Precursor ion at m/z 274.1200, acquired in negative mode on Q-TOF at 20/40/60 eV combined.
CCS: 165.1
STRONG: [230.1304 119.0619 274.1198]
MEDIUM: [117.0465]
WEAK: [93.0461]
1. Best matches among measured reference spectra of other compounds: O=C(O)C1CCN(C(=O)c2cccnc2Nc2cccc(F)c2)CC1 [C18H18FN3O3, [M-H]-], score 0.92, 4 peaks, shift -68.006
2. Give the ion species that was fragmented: [M-H]-
3. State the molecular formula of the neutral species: C14H17N3O3
4. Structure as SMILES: O=C(O)C1CCCN(C(=O)c2cncnc2C2CC2)C1
5. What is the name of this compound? 1-(4-cyclopropylpyrimidine-5-carbonyl)piperidine-3-carboxylic acid
